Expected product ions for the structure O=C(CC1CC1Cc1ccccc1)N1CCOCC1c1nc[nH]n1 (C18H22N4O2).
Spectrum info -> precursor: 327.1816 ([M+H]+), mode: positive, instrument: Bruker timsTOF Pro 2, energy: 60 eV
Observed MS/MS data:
70.0408	11
86.0608	45
91.0548	100
105.0703	3
115.0553	7
116.0627	4
117.0708	7
128.0627	7
129.0709	7
131.0863	7
Ion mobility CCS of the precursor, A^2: 171.1
